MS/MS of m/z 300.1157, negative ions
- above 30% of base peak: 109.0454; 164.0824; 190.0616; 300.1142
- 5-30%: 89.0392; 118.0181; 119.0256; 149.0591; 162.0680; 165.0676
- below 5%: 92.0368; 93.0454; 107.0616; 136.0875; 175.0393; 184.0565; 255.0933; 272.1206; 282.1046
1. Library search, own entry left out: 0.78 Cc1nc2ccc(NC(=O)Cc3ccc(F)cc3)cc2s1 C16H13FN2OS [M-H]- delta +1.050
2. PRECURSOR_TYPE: [M-H]-
3. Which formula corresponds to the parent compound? C16H16FN3O2
4. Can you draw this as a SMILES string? Cc1ccc(F)cc1C(=O)Nc1ccnc(C(=O)N(C)C)c1
5. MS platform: Bruker timsTOF Pro 2
6. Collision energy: 40 eV
7. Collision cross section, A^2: 175.4
